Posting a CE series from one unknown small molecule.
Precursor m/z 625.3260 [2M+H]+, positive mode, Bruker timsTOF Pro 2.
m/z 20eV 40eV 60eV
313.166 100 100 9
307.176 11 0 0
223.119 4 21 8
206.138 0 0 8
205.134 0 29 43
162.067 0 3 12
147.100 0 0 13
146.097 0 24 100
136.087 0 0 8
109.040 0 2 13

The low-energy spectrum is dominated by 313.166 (C17H21N4O2+), the high-energy spectrum by 146.097 (C10H12N+).
formula: C17H20N4O2
smiles: Cc1cc(C(=O)N(C)C2CCCN(c3ccccc3)C2=O)[nH]n1
name: N,3-dimethyl-N-(2-oxo-1-phenylpiperidin-3-yl)-1H-pyrazole-5-carboxamide
